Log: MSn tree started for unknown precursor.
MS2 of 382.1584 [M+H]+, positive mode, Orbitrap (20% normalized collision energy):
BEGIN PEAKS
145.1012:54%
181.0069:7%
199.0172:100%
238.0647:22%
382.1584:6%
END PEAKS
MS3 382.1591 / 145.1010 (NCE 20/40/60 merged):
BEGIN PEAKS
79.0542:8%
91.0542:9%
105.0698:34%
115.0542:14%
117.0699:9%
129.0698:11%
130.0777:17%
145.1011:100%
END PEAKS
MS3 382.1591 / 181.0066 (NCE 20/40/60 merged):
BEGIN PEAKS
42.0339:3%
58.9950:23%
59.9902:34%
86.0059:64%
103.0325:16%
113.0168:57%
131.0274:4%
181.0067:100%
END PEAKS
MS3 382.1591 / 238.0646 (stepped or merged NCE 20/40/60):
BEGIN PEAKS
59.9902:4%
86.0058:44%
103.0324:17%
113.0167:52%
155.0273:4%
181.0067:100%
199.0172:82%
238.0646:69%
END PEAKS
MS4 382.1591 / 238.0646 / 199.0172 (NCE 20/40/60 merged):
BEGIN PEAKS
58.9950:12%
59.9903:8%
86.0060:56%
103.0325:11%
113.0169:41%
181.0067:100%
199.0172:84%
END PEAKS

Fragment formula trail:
C21H24N3O2S+, minus C10H11N3O2S gives C11H13+
C21H24N3O2S+, minus C14H19N gives C7H5N2O2S+
C21H24N3O2S+, minus C11H12 gives C10H12N3O2S+
formula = C21H23N3O2S
smiles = Cc1ccccc1C1CC(N(C(=O)c2cnc3n(c2=O)CCS3)C2CC2)C1
